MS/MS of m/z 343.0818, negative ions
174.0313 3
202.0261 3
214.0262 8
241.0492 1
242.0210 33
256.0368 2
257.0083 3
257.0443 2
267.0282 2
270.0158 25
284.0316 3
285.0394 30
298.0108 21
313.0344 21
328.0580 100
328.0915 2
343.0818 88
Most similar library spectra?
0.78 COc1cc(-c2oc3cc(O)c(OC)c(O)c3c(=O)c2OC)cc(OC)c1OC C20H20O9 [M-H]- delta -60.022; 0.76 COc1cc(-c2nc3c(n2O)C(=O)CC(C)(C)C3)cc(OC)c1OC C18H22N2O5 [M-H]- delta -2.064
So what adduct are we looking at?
[M-H]-
Formula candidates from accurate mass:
C10H17F5O7 (-1.1 ppm), C18H16O7 (-1.5 ppm), C14H18ClFN4OS (+4.9 ppm), C11H13F5N4O3 (-5.0 ppm); 53 CHNOPSFCl formulas within 5 ppm
Top-ranked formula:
C18H16O7
Fragment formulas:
328.0580 C17H12O7-, 313.0344 C16H9O7-, 285.0394 C15H9O6-
Identify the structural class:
Benzenoids / Anthracenes
Natural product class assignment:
Polyketides / Polycyclic aromatic polyketides
Assigned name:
Obtusin
Best-matching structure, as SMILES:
COc1cc2c(c(O)c1OC)C(=O)c1c(cc(C)c(O)c1OC)C2=O
Anyone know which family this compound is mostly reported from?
Fabaceae
Which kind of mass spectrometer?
Orbitrap ID-X
Which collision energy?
stepped or merged NCE 20/30/60
